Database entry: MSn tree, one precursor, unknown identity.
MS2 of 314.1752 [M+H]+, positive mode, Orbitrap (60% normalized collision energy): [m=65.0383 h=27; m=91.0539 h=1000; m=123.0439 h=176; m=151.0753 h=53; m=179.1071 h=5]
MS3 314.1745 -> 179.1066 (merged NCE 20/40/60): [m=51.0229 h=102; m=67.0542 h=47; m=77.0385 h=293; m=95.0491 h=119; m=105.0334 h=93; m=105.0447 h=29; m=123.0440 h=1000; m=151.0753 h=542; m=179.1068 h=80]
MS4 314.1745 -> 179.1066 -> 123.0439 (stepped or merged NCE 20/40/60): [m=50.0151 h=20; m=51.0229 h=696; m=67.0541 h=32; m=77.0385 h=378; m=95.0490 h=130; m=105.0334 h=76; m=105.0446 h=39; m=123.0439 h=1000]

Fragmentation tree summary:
C19H24NO3+ -(C8H9NO)-> C11H15O2+ -(C4H8)-> C7H7O2+
{"formula": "C19H23NO3", "smiles": "C(=O)(Cc1ccc(OCC)c(OCC)c1)NCc1ccccc1", "name": "N-benzyl-2-(3,4-diethoxyphenyl)acetamide"}
